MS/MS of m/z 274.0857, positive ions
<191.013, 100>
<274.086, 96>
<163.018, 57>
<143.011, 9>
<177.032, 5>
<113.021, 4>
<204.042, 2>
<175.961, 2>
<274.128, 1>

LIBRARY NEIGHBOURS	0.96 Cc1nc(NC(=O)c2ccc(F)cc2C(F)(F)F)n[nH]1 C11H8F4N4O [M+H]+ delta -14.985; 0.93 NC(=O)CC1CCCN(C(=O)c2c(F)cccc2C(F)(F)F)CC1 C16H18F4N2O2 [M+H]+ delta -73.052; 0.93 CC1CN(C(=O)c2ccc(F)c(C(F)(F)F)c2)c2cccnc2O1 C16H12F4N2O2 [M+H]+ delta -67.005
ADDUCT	[M+H-NH3]+
FORMULA	C13H14F4N2O
PRECURSOR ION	C13H12F4NO+
FRAGMENTS	191.013 C8H3F4O+
SMILES	NCC1CCCN1C(=O)c1cccc(C(F)(F)F)c1F
INSTRUMENT	Bruker timsTOF Pro 2
COLLISION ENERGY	stepped 20/40/60 eV
